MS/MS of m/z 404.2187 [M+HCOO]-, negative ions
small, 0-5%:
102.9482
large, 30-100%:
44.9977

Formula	C20H29N3O3
Smiles	CCOc1ccc(N2CC(NC(=O)NC3CCCCC3C)CC2=O)cc1
Instrument	Orbitrap ID-X
Collision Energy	60% (normalized)
